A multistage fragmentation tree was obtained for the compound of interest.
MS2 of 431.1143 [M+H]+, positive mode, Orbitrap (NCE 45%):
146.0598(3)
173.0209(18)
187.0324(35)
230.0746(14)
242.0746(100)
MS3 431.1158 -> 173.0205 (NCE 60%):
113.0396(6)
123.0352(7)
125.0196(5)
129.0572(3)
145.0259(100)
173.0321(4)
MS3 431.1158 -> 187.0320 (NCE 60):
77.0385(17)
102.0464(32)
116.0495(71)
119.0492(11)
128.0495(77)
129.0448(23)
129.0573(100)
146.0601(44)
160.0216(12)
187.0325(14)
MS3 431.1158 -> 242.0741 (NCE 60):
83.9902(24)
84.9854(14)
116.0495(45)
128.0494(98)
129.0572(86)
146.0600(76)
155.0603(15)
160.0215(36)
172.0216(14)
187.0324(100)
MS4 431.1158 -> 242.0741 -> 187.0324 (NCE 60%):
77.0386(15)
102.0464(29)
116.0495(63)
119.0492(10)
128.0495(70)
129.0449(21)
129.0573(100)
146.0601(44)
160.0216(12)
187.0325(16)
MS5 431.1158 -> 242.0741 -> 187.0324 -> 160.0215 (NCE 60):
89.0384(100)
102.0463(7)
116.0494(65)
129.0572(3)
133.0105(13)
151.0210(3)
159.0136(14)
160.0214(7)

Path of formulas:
C21H18F3N4OS+ -(C13H14N4S)-> C8H4F3O+
C21H18F3N4OS+ -(C8H6F3NO)-> C13H12N3S+ -(C3H5N)-> C10H7N2S+ -(CHN)-> C9H6NS+
Elemental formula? C21H17F3N4OS. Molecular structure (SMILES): CCc1nn2c(CNC(=O)c3ccc(C(F)(F)F)cc3)c(-c3ccccc3)nc2s1. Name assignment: N-({2-ETHYL-6-PHENYLIMIDAZO[2,1-B][1,3,4]THIADIAZOL-5-YL}METHYL)-4-(TRIFLUOROMETHYL)BENZAMIDE.
